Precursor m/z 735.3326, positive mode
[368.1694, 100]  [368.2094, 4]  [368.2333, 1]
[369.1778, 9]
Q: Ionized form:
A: [2M+H]+
Q: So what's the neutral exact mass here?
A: 367.1620
Q: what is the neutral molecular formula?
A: C17H20F3N5O
Q: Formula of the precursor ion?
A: C34H41F6N10O2+
Q: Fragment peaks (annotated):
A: 368.1694 C17H21F3N5O+
Q: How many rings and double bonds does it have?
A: 9
Q: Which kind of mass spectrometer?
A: Bruker timsTOF Pro 2
Q: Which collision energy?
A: 20 eV
Q: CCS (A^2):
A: 255.7
